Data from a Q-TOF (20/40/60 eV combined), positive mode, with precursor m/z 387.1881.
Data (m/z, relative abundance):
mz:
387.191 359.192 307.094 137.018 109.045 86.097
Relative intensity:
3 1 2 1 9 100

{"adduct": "[M+H-NH3]+", "neutral_mass": "403.2071", "formula": "C22H27F2N3O2", "fragments": "109.045 C7H6F+; 86.097 C5H12N+", "rdbe": "10", "groups": "amide; urea; benzene ring; aryl fluoride", "smiles": "CC(C)(C)C(NC(=O)NC(Cc1ccccc1F)Cc1ccccc1F)C(N)=O"}
